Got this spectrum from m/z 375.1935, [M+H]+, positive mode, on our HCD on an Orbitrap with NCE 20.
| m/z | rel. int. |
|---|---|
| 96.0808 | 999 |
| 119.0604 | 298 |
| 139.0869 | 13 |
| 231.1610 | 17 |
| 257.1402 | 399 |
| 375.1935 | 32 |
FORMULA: C21H22N6O
CLASS: Benzenoids > Benzene and substituted derivatives > N-phenylureas
GROUPS: tertiary amine; nitrile; urea; benzene ring; piperidine; imidazole
NAME: Glasdegib
SMILES: CN1CCC(NC(=O)Nc2ccc(C#N)cc2)CC1c1nc2ccccc2[nH]1
